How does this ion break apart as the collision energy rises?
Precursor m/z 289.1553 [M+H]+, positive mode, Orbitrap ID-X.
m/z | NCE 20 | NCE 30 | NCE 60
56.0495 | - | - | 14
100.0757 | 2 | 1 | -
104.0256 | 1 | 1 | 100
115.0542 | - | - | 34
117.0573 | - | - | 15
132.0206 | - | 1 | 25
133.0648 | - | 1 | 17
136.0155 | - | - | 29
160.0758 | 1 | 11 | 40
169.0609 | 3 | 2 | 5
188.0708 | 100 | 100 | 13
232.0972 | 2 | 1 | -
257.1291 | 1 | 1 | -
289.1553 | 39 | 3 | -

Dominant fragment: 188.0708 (C11H10NO2+) at low energy, 104.0256 (C7H4O+) at high energy.
Which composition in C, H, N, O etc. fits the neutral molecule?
C16H20N2O3
Elucidated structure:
COC1CCN(C(=O)c2ccc(C(=O)NC3CC3)cc2)C1
